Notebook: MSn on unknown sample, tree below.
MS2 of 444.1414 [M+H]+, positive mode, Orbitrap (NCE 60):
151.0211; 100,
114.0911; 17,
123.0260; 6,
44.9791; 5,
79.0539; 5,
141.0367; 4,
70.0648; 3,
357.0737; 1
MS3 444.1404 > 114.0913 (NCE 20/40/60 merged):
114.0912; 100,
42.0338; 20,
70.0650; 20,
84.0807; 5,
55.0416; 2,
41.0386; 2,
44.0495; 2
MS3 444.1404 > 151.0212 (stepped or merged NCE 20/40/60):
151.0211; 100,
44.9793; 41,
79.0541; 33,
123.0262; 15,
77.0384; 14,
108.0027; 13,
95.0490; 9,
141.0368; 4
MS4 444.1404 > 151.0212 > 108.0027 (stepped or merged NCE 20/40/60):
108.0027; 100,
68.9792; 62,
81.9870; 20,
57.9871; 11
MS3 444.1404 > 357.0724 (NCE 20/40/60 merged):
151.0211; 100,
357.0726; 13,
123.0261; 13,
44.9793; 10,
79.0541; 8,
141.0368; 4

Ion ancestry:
C22H26N3O3S2+ -(C16H14N2O2S2)-> C6H12NO+
C22H26N3O3S2+ -(C14H19N3O2S)-> C8H7OS+ -(C2H3O)-> C6H4S+
C22H26N3O3S2+ -(C4H9NO)-> C18H17N2O2S2+
Which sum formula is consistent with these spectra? C22H25N3O3S2. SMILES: COc1ccc2sc(N(CCN3CCOCC3)C(=O)c3ccc(SC)cc3)nc2c1.
